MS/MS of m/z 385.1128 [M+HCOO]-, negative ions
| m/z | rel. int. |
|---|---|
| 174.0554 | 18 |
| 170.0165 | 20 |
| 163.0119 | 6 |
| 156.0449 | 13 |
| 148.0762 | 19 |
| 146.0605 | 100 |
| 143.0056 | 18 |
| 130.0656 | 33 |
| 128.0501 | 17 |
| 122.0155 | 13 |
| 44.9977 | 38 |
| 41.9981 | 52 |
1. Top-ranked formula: C15H15F3N4O2
2. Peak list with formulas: 174.0554 C10H8NO2-; 148.0762 C9H10NO-; 146.0605 C9H8NO-; 130.0656 C9H8N-; 41.9981 CNO-
3. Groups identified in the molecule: alcohol; urea; benzene ring; pyrazole; trifluoromethyl
4. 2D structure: O=C(Nc1cnn(CC(F)(F)F)c1)NC1c2ccccc2CC1O
5. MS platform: Orbitrap ID-X
6. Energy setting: NCE 60%
